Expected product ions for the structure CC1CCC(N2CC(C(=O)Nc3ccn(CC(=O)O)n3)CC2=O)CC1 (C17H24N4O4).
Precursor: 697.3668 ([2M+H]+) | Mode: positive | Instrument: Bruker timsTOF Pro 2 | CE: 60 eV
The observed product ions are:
[moz=97.104, height=2 | moz=126.129, height=76, id=C8H16N+ | moz=142.062, height=16, id=C5H8N3O2+ | moz=178.062, height=10, id=C8H8N3O2+ | moz=224.067, height=100, id=C9H10N3O4+ | moz=253.093, height=19, id=C10H13N4O4+]
